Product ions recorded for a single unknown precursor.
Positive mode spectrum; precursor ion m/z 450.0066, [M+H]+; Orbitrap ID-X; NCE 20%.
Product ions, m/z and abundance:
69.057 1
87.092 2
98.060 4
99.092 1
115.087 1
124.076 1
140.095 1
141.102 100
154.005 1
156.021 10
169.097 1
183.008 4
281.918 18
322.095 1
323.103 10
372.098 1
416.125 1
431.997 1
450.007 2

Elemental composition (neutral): C15H17ClIN3O3. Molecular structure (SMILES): C=CC(=O)N1CCN(C(=O)CNc2cc(I)c(Cl)cc2O)CC1. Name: K-Ras(G12C) inhibitor 12.
